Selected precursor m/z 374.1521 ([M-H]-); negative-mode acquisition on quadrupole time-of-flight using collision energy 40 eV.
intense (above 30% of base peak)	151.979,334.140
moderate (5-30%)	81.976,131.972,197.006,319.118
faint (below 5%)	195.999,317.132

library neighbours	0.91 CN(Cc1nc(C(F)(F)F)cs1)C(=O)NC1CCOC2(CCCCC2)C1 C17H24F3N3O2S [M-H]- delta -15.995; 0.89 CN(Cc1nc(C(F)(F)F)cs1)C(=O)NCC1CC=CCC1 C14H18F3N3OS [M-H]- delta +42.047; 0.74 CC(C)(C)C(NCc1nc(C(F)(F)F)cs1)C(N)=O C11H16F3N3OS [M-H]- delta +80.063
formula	C17H24F3N3OS
fragments	334.140 C17H21FN3OS-, 319.118 C16H18FN3OS-, 151.979 C4HF3NS-, 131.972 C4F2NS-, 81.976 C3NS-
smiles	CN(Cc1nc(C(F)(F)F)cs1)C(=O)NC1CCCC12CCCCC2
